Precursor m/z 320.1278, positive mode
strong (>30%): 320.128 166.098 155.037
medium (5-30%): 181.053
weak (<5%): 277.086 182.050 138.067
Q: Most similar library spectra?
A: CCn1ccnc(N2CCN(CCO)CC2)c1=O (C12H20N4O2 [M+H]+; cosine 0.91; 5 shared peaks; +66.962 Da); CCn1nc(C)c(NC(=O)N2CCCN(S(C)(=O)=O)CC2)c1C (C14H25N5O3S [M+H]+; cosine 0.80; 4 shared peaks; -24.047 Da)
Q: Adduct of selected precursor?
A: [M+H]+
Q: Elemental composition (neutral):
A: C15H18ClN5O
Q: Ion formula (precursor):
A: C15H19ClN5O+
Q: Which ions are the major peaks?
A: 181.053 C9H10ClN2+; 166.098 C8H12N3O+; 155.037 C7H8ClN2+
Q: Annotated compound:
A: 3-[4-(5-chloropyridin-2-yl)piperazin-1-yl]-1-ethyl-1,2-dihydropyrazin-2-one
Q: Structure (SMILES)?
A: CCn1ccnc(N2CCN(c3ccc(Cl)cn3)CC2)c1=O
Q: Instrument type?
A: Bruker timsTOF Pro 2
Q: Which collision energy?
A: 20 eV
Q: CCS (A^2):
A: 167.8
